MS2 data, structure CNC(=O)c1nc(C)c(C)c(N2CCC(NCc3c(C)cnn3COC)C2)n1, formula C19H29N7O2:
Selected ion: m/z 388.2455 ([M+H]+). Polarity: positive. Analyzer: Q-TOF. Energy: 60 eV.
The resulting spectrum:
strong (>30%): 175.0989 109.0769
medium (5-30%): 174.1038 172.0879 163.0989 148.0879 134.0746 95.0612
